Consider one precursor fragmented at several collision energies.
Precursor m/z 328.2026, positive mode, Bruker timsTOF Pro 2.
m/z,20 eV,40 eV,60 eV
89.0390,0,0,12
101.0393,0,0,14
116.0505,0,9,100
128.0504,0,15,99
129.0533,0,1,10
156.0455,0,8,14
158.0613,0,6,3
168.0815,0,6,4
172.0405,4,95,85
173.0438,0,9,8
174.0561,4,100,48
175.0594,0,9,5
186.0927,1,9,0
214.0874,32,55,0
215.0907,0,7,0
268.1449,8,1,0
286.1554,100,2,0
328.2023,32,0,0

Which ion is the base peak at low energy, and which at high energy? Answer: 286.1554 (C16H20N3O2+) and 116.0505 (C8H6N+), respectively.
ADDUCT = [M+H]+
FRAGMENTS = 286.1554 C16H20N3O2+, 214.0874 C13H12NO2+, 174.0561 C10H8NO2+, 172.0405 C10H6NO2+, 156.0455 C10H6NO+, 128.0504 C9H6N+, 116.0505 C8H6N+
FORMULA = C19H25N3O2
SMILES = CCCOc1nc2ccccc2cc1C(=O)N1CCC(CNC)C1
